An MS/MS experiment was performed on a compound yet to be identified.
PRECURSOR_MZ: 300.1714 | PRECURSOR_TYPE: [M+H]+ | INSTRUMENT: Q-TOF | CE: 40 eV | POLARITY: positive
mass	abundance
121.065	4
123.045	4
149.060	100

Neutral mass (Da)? 299.1634. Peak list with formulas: 149.060 C9H9O2+, 123.045 C7H7O2+, 121.065 C8H9O+. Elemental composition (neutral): C17H21N3O2. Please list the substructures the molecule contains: secondary amine, benzene ring, imidazole. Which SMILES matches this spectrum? c1cn2c(n1)CCC(CNCc1ccc3c(c1)OCCO3)C2.
